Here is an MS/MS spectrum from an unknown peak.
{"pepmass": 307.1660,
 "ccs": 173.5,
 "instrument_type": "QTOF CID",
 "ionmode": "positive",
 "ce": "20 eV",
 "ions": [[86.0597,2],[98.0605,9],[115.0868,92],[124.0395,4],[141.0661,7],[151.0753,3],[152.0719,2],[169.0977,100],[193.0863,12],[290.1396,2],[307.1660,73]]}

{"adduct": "[M+H]+", "fragments": "193.0863 C11H13O3+; 169.0977 C8H13N2O2+; 141.0661 C6H9N2O2+; 124.0395 C6H6NO2+; 115.0868 C5H11N2O+; 98.0605 C5H8NO+", "formula": "C16H22N2O4", "smiles": "COc1cc(C)ccc1OCCC(=O)N1CCC(C(N)=O)C1"}
